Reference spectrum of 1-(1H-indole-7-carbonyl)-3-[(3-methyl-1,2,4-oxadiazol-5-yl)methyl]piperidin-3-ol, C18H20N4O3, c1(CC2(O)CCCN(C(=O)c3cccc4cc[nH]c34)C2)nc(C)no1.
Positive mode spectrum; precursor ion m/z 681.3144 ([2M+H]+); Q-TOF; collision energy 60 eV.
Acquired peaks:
96.0802:27[C6H10N+] 116.0492:54[C8H6N+] 144.0413:136 144.0450:999[C9H6NO+] 180.1112:29[C9H14N3O+] 181.1103:31
